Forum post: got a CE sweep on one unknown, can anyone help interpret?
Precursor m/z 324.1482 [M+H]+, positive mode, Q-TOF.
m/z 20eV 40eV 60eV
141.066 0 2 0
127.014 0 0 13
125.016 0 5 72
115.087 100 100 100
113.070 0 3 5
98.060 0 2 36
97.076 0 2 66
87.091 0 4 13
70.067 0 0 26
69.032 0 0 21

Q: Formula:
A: C16H22ClN3O2
Q: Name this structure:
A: 1-[2-(3-chlorophenyl)-2-methylpropyl]-3-(1-methyl-2-oxopyrrolidin-3-yl)urea
Q: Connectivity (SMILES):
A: CN1CCC(NC(=O)NCC(C)(C)c2cccc(Cl)c2)C1=O
